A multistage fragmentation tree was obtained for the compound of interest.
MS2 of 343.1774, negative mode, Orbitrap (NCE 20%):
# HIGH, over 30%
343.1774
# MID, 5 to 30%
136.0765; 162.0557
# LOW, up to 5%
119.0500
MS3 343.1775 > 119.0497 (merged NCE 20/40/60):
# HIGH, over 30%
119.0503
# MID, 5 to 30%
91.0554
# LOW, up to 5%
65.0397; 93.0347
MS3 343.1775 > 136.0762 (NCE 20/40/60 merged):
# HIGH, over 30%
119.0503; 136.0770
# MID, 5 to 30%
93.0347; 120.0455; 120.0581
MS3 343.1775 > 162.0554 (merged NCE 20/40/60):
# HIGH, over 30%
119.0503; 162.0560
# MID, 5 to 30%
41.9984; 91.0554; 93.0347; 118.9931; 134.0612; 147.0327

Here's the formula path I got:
C18H23N4O3- -(C10H16N4O2)-> C8H7O-
C18H23N4O3- -(C10H13N3O2)-> C8H10NO-
C18H23N4O3- -(C9H15N3O)-> C9H8NO2-
1. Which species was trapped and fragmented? [M-H]-
2. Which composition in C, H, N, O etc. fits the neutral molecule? C18H24N4O3
3. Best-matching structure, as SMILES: Cc1c(C2OCCC2NC(=O)NC(C)c2cccc(O)c2)cnn1C
